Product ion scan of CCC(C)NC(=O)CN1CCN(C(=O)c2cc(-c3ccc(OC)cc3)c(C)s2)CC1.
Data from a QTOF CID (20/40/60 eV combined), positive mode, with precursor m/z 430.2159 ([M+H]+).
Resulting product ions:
mz 99.092 intensity 9 C5H11N2+
mz 146.073 intensity 7
mz 159.081 intensity 13
mz 188.030 intensity 4
mz 203.053 intensity 6 C12H11OS+
mz 216.025 intensity 2
mz 231.049 intensity 100 C13H11O2S+
mz 329.133 intensity 4 C18H21N2O2S+
mz 430.217 intensity 28 C23H32N3O3S+
